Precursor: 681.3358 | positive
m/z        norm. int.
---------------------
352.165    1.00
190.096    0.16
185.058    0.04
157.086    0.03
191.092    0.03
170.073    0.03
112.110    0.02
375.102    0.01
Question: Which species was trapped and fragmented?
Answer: [2M+Na]+
Question: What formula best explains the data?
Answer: C18H23N3O3
Question: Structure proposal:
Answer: CCC(NC(=O)c1cnn(C(C)C)c1C)(C(=O)O)c1ccccc1
Question: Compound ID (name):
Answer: 2-{[5-methyl-1-(propan-2-yl)-1H-pyrazol-4-yl]formamido}-2-phenylbutanoic acid
Question: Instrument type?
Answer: Bruker timsTOF Pro 2
Question: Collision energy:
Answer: 20/40/60 eV combined
Question: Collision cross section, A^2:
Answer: 262.9
